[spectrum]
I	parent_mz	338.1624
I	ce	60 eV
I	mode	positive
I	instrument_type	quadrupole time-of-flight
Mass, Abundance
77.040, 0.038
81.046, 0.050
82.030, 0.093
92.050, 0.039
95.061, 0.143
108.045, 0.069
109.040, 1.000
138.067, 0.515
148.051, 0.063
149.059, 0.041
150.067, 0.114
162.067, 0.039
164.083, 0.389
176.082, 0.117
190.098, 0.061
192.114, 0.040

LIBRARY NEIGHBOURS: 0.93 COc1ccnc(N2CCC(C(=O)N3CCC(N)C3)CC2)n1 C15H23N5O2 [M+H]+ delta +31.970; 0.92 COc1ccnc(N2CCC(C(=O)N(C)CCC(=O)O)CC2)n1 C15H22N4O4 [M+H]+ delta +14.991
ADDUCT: [M+H]+
NEUTRAL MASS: 337.1539
CANDIDATE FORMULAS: C15H20FN5O3 (+0.3 ppm), C15H28FNO2S2 (+1.7 ppm), C18H19N5O2 (+3.7 ppm), C13H17F2N9 (-7.0 ppm), C17H23NO6 (+7.7 ppm); 35 CHNOPSFCl formulas within 10 ppm
FORMULA: C18H19N5O2
PRECURSOR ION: C18H20N5O2+
FRAGMENTS: 176.082 C9H10N3O+, 164.083 C8H10N3O+, 138.067 C6H8N3O+, 109.040 C5H5N2O+, 95.061 C5H7N2+
SMILES: COc1ccnc(N2CCC(c3nc(-c4ccccc4)no3)CC2)n1
NAME: 4-methoxy-2-[4-(3-phenyl-1,2,4-oxadiazol-5-yl)piperidin-1-yl]pyrimidine
